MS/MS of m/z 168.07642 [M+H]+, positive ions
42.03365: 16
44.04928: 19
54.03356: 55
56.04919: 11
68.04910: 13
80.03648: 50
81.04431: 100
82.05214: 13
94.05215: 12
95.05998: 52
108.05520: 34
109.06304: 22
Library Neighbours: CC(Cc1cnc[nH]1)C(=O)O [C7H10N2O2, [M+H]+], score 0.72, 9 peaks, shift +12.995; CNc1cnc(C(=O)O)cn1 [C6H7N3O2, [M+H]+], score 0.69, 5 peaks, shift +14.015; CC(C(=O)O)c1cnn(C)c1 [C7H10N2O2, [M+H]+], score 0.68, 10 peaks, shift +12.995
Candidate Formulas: C7H9N3O2 (-2.0 ppm)
Formula: C7H9N3O2
Groups: carboxylic acid
Name: 2-[methyl(pyrazin-2-yl)amino]acetic acid
Smiles: CN(CC(=O)O)c1cnccn1
Instrument: Orbitrap ID-X
Collision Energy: NCE 60%
